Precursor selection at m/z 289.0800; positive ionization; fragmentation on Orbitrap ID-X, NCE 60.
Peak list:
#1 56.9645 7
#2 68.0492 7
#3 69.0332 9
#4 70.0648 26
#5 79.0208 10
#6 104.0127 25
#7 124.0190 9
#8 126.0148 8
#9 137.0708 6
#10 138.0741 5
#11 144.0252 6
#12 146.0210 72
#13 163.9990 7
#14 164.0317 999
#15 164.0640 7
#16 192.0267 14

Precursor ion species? [M+H]+. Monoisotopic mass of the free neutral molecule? 288.0722. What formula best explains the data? C12H11F3N2O3. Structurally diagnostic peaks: 70.0648 = pyrrolinium (proline/pyrrolidine immonium). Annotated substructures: carboxylic acid; amide; pyridine; pyrrolidine; trifluoromethyl. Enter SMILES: C1CN(C(=O)c2ccc(C(F)(F)F)cn2)CC1C(=O)O.
